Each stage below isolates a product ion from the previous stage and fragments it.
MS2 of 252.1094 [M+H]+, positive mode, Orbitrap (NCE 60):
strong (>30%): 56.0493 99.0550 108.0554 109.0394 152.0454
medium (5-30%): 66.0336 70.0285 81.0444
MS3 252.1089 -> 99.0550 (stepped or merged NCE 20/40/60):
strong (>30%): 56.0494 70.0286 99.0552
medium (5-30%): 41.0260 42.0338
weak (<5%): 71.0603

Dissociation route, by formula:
C10H14N5O3+ -(C6H7N3O2)-> C4H7N2O+
FORMULA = C10H13N5O3
SMILES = COc1nccc(NC(=O)N2CCNC(=O)C2)n1
